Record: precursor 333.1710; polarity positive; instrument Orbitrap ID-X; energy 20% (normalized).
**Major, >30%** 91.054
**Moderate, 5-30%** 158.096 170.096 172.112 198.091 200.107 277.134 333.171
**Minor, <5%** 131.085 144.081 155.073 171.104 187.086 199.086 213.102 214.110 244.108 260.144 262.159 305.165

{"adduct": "[M+H]+", "fragments": "91.054 C7H7+", "diagnostic_ions": "91.054 = benzyl/tropylium", "formula": "C20H20N4O", "rdbe": "13", "smiles": "Cc1ccc(-n2nnc(C(=O)NCc3ccccc3)c2C2CC2)cc1"}
